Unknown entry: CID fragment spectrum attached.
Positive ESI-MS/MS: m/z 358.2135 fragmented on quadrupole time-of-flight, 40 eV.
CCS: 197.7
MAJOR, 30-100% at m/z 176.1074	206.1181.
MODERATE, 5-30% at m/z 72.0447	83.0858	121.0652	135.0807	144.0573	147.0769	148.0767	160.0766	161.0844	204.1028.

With [M+H]+ as the ion type, we get M = 358.2135 - 1.0073 = 357.2062.
Neutral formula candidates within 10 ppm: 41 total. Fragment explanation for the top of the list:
C17H28FN3O4 -0.5 ppm, 93%
C13H27N9OS +0.8 ppm, 92%
C20H27N3O3 +2.7 ppm, 100%
C14H28N7O2P +5.6 ppm, 100%
C13H24FN9O2 +7.1 ppm, 100%
Coverage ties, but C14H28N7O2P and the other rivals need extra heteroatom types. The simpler C20H27N3O3 is right (+2.7 ppm; RDBE 9).
Given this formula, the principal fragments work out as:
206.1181 C12H16NO2+, loss of C8H12N2O
176.1074 C11H14NO+, loss of C9H14N2O2
161.0844 C10H11NO+, loss of C10H17N2O2
135.0807 C9H11O+, loss of C11H17N3O2
121.0652 C8H9O+, loss of C12H19N3O2
Fragment-to-structure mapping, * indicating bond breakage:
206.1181 *CN1CCOC(c2cccc(OC)c2)C1
176.1074 *CN1CCOC(c2cccc(*)c2)C1
161.0844 *c1cccc(C2CN(*)CCO2)c1
135.0807 *CC(*)c1cccc(OC)c1
Output: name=4-[(5-cyclohexyl-1,2,4-oxadiazol-3-yl)methyl]-2-(3-methoxyphenyl)morpholine; formula=C20H27N3O3; smiles=COc1cccc(C2CN(Cc3noc(C4CCCCC4)n3)CCO2)c1
